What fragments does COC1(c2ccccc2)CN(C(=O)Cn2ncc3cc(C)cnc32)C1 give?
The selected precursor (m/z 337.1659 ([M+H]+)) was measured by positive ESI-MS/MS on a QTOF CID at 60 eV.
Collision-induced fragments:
146.072 999 C8H8N3+
145.064 99 C10H9O+
119.061 476
118.061 130
117.058 182 C8H7N+
117.045 131 C7H5N2+
115.055 84 C9H7+
92.050 482
91.055 143 C7H7+
90.035 104
